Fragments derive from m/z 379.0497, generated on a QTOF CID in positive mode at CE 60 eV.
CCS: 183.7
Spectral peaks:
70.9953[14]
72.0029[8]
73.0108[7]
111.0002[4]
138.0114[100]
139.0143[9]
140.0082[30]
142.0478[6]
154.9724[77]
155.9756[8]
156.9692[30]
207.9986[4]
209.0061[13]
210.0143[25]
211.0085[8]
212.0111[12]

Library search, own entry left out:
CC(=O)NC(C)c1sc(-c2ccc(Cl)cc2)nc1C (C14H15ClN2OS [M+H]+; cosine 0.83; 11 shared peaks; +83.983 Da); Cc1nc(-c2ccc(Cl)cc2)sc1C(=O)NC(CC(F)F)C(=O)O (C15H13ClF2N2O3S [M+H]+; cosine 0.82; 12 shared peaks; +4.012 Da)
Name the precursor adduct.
[M+H]+
Anyone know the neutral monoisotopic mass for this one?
378.0417
Molecular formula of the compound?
C15H14ClF3N2O2S
For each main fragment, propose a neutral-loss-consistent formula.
210.0143 C10H9ClNS+; 207.9986 C10H7ClNS+; 142.0478 C4H7F3NO+
Sum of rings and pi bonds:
8
Compound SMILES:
Cc1nc(-c2cccc(Cl)c2)sc1C(=O)N(C)CC(O)C(F)(F)F
